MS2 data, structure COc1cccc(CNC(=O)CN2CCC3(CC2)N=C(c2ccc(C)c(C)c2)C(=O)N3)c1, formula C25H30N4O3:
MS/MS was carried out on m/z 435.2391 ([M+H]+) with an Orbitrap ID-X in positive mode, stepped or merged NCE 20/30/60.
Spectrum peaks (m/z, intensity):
BEGIN PEAKS
peak_mz:435.2384; int:100
peak_mz:121.0645; int:55
peak_mz:201.1385; int:46
peak_mz:70.0648; int:40
peak_mz:229.1335; int:31
peak_mz:270.1604; int:27
peak_mz:241.1335; int:11
peak_mz:132.0805; int:11
peak_mz:212.1070; int:10
peak_mz:207.1127; int:9
peak_mz:131.0853; int:8
peak_mz:148.1119; int:7
END PEAKS
